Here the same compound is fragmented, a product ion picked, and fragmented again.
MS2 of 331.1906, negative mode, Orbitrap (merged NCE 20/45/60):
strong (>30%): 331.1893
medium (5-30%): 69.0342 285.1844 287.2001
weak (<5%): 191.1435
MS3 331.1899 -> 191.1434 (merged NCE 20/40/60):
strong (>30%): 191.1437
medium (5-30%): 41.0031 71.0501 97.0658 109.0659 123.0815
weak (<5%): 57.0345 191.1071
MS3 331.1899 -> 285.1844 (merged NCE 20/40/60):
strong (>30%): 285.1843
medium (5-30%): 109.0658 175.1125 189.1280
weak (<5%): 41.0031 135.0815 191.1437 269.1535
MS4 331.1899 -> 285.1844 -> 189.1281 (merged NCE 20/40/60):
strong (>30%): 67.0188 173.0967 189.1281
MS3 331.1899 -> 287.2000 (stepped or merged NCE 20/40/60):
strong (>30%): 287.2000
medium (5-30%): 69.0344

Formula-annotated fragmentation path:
C20H27O4- -(C7H8O3)-> C13H19O-
C20H27O4- -(CH2O2)-> C19H25O2- -(C6H8O)-> C13H17O-
C20H27O4- -(CO2)-> C19H27O2-
Adduct	[M-H]-
Formula	C20H28O4
Class	Lipids and lipid-like molecules > Prenol lipids > Diterpenoids
Np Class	Terpenoids / Diterpenoids
Smiles	CC1CC(O)C2(C)C(C(=O)O)=CCCC2C1(C)CCc1ccoc1
Name	5-[2-(FURAN-3-YL)ETHYL]-8-HYDROXY-5,6,8A-TRIMETHYL-3,4,4A,6,7,8-HEXAHYDRONAPHTHALENE-1-CARBOXYLIC ACID
Reported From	Duranta erecta, Dodonaea viscosa
